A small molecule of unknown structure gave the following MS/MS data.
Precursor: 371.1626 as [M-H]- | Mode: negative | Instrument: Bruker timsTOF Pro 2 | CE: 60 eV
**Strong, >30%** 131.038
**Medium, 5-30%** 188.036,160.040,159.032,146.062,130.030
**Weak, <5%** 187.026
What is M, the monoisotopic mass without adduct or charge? 372.1685
Precursor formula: C20H23N2O5-
For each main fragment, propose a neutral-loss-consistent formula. 188.036 C10H6NO3-; 187.026 C10H5NO3-; 160.040 C9H6NO2-; 146.062 C9H8NO-; 131.038 C8H5NO-; 130.030 C8H4NO-
Fragment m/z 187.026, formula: C10H5NO3-
m/z 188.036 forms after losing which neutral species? C10H17NO2
Composition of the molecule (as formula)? C20H24N2O5
How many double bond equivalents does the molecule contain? 10
Functional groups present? ester; amide; methoxy; benzene ring; indole; morpholine
Which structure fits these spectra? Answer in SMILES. COc1ccc2cc(C(=O)OCC(=O)N3CCOC4CCCCC43)[nH]c2c1
